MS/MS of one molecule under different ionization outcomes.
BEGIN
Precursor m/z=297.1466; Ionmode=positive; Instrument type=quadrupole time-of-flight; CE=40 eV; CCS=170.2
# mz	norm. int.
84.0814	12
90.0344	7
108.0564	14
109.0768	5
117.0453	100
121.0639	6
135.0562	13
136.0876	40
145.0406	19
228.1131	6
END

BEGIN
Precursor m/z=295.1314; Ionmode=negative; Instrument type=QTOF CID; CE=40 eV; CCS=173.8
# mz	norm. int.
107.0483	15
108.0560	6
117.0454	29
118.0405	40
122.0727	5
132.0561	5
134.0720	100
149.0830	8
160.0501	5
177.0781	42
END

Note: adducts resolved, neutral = 296.1393 from 297.1466 as [M+H]+, 296.1387 from 295.1314 as [M-H]-.
formula	C15H16N6O
fragments	from the [M+H]+ precursor, 145.0406 C8H5N2O+; 136.0876 C7H10N3+; 135.0562 C7H7N2O+; 117.0453 C7H5N2+; 108.0564 C5H6N3+
name	2-methyl-6-[2-(1H-1,2,4-triazol-3-yl)piperidine-1-carbonyl]pyridine-3-carbonitrile
smiles	C1CCN(C(=O)c2ccc(C#N)c(C)n2)C(c2nc[nH]n2)C1
